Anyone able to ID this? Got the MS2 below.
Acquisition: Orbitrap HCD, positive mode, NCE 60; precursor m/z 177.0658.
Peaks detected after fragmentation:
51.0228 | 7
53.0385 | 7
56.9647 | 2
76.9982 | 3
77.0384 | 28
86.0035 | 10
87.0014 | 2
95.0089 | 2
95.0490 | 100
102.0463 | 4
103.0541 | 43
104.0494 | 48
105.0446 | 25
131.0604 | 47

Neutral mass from [M+H]+: 177.0658 - 1.0073 = 176.0585 Da.
Even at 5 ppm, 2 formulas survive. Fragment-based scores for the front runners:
C9H8N2O2 -0.3 ppm, 94%
C4H9ClN6 +4.6 ppm, 4%
A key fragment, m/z 131.0604, matches C8H7N2+ derived from C9H8N2O2 and has no counterpart in C4H9ClN6.
Given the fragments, C9H8N2O2 is the most plausible formula (-0.3 ppm; RDBE 7).
Fragment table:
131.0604 C8H7N2+, loss of formic acid (or H2O + CO) (CH2O2)
77.0384 C6H5+, loss of C3H4N2O2; phenyl
Substructure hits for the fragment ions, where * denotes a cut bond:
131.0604 *Cn1ncc2ccccc21
Identified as O=C(O)Cn1ncc2ccccc21 (molecular formula C9H8N2O2).
